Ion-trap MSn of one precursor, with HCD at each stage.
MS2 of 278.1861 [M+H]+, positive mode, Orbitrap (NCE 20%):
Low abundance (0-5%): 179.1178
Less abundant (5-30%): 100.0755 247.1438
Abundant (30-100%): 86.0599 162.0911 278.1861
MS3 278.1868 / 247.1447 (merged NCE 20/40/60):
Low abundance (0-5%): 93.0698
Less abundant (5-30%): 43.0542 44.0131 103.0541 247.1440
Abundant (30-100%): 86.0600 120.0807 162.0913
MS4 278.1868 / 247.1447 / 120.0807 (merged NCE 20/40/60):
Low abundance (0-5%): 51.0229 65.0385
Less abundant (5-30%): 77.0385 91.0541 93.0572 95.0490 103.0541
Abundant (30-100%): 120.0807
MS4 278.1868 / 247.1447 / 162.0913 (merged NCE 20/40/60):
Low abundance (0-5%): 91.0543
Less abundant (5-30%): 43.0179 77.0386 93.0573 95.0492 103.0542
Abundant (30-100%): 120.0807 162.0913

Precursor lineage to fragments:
C15H24N3O2+, minus CH5N gives C14H19N2O2+, minus C6H9NO2 gives C8H10N+
C15H24N3O2+, minus CH5N gives C14H19N2O2+, minus C4H7NO gives C10H12NO+
Formula	C15H23N3O2
Smiles	CNCCCC(=O)NC(C)c1cccc(NC(C)=O)c1
